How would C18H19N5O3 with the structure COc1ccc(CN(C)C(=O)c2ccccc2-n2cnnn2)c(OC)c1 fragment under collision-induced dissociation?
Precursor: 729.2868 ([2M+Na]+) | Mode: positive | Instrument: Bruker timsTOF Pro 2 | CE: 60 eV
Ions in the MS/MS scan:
0-5%	196.049	204.102
5-30%	121.065 [C8H9O+]	348.132
30-100%	151.076 [C9H11O2+]	167.023
CCS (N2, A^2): 246.3
